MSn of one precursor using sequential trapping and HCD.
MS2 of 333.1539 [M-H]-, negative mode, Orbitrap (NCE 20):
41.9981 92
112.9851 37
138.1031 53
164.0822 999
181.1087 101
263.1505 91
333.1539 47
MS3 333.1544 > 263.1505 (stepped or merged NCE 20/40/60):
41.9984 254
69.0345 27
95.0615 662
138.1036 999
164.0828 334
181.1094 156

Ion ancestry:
C14H20F3N4O2- -(CHF3)-> C13H19N4O2-
Formula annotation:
C14H21F3N4O2
Proposed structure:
Cc1cc(CC(C)NC(=O)N2CCC(O)(C(F)(F)F)CC2)n[nH]1
